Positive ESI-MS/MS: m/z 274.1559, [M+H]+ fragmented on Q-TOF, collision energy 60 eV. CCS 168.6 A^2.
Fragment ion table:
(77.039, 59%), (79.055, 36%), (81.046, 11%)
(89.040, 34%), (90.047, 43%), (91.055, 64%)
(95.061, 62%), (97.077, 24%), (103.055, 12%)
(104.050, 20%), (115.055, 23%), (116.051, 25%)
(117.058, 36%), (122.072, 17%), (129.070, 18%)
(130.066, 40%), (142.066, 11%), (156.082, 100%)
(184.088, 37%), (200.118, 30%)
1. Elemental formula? C15H19N3O2
2. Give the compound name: N-(1,3-dimethyl-1H-pyrazol-5-yl)-2-ethoxy-2-phenylacetamide
3. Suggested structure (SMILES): c1(NC(=O)C(OCC)c2ccccc2)cc(C)nn1C
